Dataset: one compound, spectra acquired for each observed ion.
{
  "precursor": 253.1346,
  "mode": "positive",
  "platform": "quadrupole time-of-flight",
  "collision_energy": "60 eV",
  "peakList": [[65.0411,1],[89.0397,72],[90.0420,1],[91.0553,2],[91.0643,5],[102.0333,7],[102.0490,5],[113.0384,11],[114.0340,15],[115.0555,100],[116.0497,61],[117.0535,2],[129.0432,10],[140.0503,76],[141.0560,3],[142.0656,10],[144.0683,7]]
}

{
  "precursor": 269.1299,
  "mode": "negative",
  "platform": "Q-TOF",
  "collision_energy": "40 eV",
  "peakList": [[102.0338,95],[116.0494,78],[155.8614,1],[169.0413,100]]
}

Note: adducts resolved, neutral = 270.1379 from 253.1346 as [M+H-H2O]+; 270.1372 from 269.1299 as [M-H]-.
- what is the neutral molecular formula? C16H18N2O2
- Top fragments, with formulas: from the [M+H-H2O]+ precursor, 140.0503 C10H6N+; 116.0497 C8H6N+; 115.0555 C9H7+; 114.0340 C8H4N+; 113.0384 C9H5+
- Which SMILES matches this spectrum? N#Cc1cccc(C2(NC(=O)CC3(O)CCC3)CC2)c1
